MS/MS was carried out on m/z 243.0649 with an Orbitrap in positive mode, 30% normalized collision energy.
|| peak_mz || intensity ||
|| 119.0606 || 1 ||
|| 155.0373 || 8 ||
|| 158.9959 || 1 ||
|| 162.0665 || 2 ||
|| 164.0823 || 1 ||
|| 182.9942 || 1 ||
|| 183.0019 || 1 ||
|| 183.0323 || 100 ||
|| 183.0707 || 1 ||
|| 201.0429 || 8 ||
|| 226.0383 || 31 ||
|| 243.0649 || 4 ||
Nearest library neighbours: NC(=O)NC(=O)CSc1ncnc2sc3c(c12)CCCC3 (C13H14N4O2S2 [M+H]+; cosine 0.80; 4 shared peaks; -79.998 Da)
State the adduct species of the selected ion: [M+H]+
Which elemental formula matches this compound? C9H11ClN4O2
Chemical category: Diazines / Pyrimidines and pyrimidine derivatives
Moieties: pyrimidine; aryl chloride
Give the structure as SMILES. N=C1CCCN1Cc1nc(O)nc(O)c1Cl
Putative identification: Tipiracil
